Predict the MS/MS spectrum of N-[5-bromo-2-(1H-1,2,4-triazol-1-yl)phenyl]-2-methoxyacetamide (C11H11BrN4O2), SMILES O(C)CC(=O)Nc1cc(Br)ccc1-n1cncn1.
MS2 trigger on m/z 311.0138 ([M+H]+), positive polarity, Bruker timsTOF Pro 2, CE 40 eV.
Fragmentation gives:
182.059=1.000 (C10H6N4+);118.053=0.248;196.971=0.244;250.993=0.240 (C9H8BrN4+);154.053=0.225;260.977=0.169 (C10H6BrN4+);145.064=0.154;223.982=0.154 (C8H7BrN3+);172.075=0.083;127.042=0.083;206.956=0.079 (C8H4BrN2+);128.038=0.064 (C8H4N2+);155.051=0.062;221.966=0.057 (C8H5BrN3+);143.048=0.047;194.956=0.027
CCS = 162.7
